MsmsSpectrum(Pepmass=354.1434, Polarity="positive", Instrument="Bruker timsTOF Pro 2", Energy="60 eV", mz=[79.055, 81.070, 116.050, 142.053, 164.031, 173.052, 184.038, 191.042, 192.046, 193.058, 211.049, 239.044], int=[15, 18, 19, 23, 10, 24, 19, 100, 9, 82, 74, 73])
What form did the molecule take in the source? [M+H]+
Chemical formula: C17H18F3N3O2
Library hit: N-(4-hydroxycyclohexyl)-4-[3-(trifluoromethyl)-1H-pyrazol-1-yl]benzamide
Inferred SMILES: O=C(NC1CCC(O)CC1)c1ccc(-n2ccc(C(F)(F)F)n2)cc1
